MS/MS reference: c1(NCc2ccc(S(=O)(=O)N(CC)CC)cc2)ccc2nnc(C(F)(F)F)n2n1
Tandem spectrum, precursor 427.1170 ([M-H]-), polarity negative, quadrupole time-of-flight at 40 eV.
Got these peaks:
big peaks, above 30% of base peak: 187.024 [C6H2F3N4-]
mid-size peaks, 5-30%: 159.017,160.013,264.064,291.074
small peaks, below 5%: 88.001,108.006,174.016
CCS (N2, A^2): 195.1
